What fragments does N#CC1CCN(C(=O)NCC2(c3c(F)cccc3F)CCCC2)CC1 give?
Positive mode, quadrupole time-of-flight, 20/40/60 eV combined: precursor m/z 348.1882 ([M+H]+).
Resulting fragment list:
above 30% of base peak at m/z 94.066 / 111.092 [C6H11N2+] / 127.036 [C7H5F2+] / 137.071 [C7H9N2O+] / 348.189 [C19H24F2N3O+].
5-30% at m/z 153.052 [C9H7F2+] / 154.098 [C7H12N3O+].
below 5% at m/z 67.055 [C5H7+] / 77.039 / 133.045 / 141.052 [C8H7F2+] / 195.098 [C12H13F2+].
CCS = 180.2
